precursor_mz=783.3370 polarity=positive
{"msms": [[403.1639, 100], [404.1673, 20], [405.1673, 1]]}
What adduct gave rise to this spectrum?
[2M+Na]+
Which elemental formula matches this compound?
C22H24N2O4
Instrument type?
Bruker timsTOF Pro 2
Collision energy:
60 eV
CCS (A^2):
273.8
